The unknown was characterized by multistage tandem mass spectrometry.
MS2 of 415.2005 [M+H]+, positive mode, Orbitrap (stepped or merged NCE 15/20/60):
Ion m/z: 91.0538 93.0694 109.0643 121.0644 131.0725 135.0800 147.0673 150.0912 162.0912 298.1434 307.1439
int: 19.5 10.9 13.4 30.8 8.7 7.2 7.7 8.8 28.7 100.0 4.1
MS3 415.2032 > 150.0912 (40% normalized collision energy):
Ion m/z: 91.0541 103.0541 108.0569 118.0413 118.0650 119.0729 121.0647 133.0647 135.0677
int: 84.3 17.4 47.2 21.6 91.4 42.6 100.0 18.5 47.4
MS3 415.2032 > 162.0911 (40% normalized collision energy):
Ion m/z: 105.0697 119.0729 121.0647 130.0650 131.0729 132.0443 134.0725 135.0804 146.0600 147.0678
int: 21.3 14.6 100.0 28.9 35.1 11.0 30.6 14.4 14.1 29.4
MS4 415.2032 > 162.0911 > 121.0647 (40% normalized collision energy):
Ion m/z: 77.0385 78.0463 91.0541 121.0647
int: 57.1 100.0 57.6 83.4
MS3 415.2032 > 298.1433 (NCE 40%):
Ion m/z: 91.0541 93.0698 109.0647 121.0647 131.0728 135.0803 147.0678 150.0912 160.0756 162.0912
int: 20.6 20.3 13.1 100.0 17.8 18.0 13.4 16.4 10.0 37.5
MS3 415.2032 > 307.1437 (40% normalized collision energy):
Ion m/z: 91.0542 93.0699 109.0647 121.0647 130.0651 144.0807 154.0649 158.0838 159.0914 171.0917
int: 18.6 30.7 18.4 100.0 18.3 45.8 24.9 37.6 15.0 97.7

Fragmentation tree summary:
C26H27N2O3+ -(C17H15NO2)-> C9H12NO+
C26H27N2O3+ -(C16H15NO2)-> C10H12NO+ -(C2H3N)-> C8H9O+
C26H27N2O3+ -(C8H7N)-> C18H20NO3+
C26H27N2O3+ -(C7H8O)-> C19H19N2O2+
formula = C26H26N2O3
smiles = COc1ccc(C(CNC(=O)COc2cccc(C)c2)c2c[nH]c3ccccc23)cc1
